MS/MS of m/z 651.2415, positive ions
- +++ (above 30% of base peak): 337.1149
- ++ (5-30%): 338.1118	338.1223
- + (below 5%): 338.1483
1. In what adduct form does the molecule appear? [2M+Na]+
2. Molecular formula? C17H18N2O4
3. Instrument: Bruker timsTOF Pro 2
4. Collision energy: 40 eV
5. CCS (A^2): 240.0
